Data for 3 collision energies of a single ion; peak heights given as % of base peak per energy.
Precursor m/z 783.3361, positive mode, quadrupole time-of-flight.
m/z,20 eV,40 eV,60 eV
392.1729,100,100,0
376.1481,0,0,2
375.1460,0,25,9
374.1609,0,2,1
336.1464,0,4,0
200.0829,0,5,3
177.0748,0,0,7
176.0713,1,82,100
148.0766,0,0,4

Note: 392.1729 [C21H22N5O3+] is the top peak at low CE, replaced by 176.0713 [C10H10NO2+] once the energy is high.
adduct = [2M+H]+
fragments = 392.1729 C21H22N5O3+, 375.1460 C21H19N4O3+, 176.0713 C10H10NO2+
formula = C21H21N5O3
smiles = CCC(=O)Nc1cccc(C(=O)Nc2cc(C(N)=O)ccc2-n2cc(C)cn2)c1
